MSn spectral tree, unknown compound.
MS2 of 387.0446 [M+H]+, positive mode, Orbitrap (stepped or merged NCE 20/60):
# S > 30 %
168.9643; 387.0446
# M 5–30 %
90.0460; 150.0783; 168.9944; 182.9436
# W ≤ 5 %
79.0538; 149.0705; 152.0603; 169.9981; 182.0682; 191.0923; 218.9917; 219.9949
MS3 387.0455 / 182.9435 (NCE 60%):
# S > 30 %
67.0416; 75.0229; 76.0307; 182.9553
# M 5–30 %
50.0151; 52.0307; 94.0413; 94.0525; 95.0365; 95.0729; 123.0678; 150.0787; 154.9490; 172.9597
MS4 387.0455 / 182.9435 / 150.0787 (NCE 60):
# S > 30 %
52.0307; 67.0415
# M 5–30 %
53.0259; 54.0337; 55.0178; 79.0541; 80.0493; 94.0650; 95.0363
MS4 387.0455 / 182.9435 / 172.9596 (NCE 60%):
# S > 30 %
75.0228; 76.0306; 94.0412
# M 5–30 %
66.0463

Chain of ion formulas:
C17H16BrN4O2+, minus C10H12N4O gives C7H4BrO+
Q: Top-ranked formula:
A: C17H15BrN4O2
Q: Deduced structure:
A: O=C(Cn1c2c(c(=O)n3ncnc13)CCCC2)c1ccc(Br)cc1
